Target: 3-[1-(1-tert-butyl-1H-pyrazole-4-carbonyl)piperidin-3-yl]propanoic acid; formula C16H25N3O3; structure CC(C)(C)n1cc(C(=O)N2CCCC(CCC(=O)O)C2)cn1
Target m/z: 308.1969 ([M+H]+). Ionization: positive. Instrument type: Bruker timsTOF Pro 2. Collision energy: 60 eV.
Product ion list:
95.0244/100.0[C4H3N2O+] 96.0812/41.3[C6H10N+] 140.1075/9.5[C8H14NO+]
